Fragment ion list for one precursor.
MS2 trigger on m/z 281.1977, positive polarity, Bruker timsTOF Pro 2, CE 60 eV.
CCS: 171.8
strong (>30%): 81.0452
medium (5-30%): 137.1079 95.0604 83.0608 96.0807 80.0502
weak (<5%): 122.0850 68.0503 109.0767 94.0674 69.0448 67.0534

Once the [M+H]+ adduct is accounted for, M = 281.1977 - 1.0073 = 280.1904 Da.
A 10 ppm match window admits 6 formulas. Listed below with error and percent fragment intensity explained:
C14H24N4O2 +1.8 ppm, 99%
C11H25FN4O3 -2.3 ppm, 21%
C12H29N2O3P -4.1 ppm, 3%
C9H25ClN8 +4.8 ppm, 0%
C13H28O6 +6.5 ppm, 0%
Note: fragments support C14H24N4O2 best. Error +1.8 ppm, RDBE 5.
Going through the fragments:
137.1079 C8H13N2+, loss of C6H12N2O2
122.0850 C7H10N2+, loss of C7H15N2O2
96.0807 C6H10N+, loss of C8H15N3O2
95.0604 C5H7N2+, loss of C9H18N2O2
83.0608 C4H7N2+, loss of C10H18N2O2
81.0452 C4H5N2+, loss of C10H20N2O2
80.0502 C5H6N+, loss of C9H19N3O2
Substructure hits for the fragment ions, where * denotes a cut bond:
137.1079 *Cc1nccn1CC(C)C
122.0850 *c1nccn1CC(C)C
95.0604 *Cc1nccn1C*
In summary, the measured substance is CC(C)Cn1ccnc1CNC(=O)NC1CCCOC1, of composition C14H24N4O2.
